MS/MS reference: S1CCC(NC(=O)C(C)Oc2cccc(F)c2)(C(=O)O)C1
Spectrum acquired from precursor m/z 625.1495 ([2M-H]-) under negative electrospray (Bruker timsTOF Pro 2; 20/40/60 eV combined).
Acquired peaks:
111.0245:22 150.0721:25[C9H9FN-] 222.0932:100[C12H13FNO2-] 312.0706:95[C14H15FNO4S-]
CCS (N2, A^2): 249.5
